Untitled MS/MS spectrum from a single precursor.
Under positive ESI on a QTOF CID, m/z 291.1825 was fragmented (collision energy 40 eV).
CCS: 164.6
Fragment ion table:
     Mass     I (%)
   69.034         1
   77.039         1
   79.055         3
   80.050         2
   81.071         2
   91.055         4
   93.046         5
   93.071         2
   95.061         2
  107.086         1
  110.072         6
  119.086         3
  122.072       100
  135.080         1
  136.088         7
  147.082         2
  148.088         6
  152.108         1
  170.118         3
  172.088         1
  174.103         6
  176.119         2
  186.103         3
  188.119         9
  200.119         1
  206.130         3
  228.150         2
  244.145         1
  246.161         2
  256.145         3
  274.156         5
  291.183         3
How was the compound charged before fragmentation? [M+H]+
So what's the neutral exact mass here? 290.1743
What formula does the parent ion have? C15H23N4O2+
m/z 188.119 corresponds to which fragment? C11H14N3+
From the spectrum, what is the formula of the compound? C15H22N4O2
Ring/double-bond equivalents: 7
Please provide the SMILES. Cc1ccnc(N2CCC(C3OCCC3C(N)=O)CC2)n1
